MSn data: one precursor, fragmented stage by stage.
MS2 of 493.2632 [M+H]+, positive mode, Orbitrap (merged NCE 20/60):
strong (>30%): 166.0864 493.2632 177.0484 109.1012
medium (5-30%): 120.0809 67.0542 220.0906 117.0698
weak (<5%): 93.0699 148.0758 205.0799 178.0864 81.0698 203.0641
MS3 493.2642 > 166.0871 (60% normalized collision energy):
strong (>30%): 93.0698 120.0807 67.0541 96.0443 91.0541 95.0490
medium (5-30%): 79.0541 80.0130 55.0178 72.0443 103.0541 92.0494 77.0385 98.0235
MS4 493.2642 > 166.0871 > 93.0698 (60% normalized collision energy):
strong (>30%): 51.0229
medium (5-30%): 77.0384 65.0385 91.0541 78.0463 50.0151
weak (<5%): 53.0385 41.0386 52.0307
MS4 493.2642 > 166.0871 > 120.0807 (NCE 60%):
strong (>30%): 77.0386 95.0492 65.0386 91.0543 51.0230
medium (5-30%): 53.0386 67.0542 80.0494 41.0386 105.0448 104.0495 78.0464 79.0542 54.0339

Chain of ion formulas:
C28H37N4O2S+ -(C19H25N3S)-> C9H12NO2+ -(C2H3NO2)-> C7H9+
C28H37N4O2S+ -(C19H25N3S)-> C9H12NO2+ -(CH2O2)-> C8H10N+
formula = C28H36N4O2S
name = Lurasidone
smiles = O=C1C2C3CCC(C3)C2C(=O)N1CC1CCCCC1CN1CCN(c2nsc3ccccc23)CC1
